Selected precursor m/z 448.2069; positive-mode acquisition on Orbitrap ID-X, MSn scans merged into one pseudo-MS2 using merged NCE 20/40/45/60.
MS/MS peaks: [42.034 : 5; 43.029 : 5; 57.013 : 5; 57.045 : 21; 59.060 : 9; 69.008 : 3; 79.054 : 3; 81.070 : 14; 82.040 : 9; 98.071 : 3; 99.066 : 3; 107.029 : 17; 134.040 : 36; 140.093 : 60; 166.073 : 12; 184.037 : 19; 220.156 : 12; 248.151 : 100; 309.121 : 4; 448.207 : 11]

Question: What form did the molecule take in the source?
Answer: [M+H]+
Question: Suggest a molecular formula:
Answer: C21H24F3N7O
Question: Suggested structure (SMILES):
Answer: CNc1nc(C)nc(NC2CCCC(C(=O)NCc3ccc(C#N)cc3C(F)(F)F)C2)n1
